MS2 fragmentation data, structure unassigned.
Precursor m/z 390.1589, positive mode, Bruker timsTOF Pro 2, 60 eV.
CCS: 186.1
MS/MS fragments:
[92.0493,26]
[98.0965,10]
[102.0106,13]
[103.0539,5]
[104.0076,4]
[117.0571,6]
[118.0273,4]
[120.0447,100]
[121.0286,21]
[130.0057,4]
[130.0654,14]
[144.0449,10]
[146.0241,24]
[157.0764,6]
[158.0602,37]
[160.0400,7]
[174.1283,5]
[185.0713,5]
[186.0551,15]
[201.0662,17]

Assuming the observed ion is [M+H]+, M is 390.1589 - 1.0073 = 389.1516 Da.
104 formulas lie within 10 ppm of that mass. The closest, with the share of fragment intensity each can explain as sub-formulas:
C18H23N5O3S -1.4 ppm, 100%
C20H24ClN3O3 +2.6 ppm, 100%
C19H24N3O4P +3.0 ppm, 100%
In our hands C20H24ClN3O3 and C18H23N5O3S covered the product ions equally; we went with C20H24ClN3O3 (+2.6 ppm, RDBE 10).
Observed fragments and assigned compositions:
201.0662 C11H9N2O2+, loss of C9H16ClNO
186.0551 C11H8NO2+, loss of C9H17ClN2O
158.0602 C10H8NO+, loss of C10H17ClN2O2
146.0241 C8H4NO2+, loss of C12H21ClN2O
121.0286 C7H5O2+, loss of C13H20ClN3O
120.0447 C7H6NO+, loss of C13H19ClN2O2
92.0493 C6H6N+, loss of C14H19ClN2O3
ID: Cc1noc(Cl)c1CCC(=O)Nc1ccc(C(=O)N2CCCCCC2)cc1  FORMULA: C20H24ClN3O3
